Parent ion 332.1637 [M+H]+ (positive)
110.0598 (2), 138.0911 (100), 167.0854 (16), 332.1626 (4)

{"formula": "C22H21NO2", "precursor_ion": "C22H22NO2+", "groups": "amide, benzene ring", "smiles": "CCOc1ccccc1NC(=O)Cc1ccc(-c2ccccc2)cc1", "instrument": "Orbitrap ID-X", "collision_energy": "20% (normalized)"}
